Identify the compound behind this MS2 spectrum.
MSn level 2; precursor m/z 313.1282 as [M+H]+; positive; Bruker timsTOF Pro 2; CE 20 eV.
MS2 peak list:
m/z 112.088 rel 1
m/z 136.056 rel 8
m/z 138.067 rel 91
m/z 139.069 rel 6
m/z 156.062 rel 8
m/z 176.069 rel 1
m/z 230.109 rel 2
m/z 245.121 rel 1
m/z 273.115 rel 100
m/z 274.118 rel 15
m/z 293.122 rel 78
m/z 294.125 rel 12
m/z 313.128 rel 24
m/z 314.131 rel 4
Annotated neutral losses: FH (hydrogen fluoride) to 293.122. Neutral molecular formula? C14H15F3N4O. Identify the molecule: 1-[2,2-difluoro-2-(3-fluorophenyl)ethyl]-3-(1,5-dimethyl-1H-pyrazol-3-yl)urea. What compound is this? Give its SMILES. C(NC(=O)Nc1cc(C)n(C)n1)C(F)(F)c1cccc(F)c1.
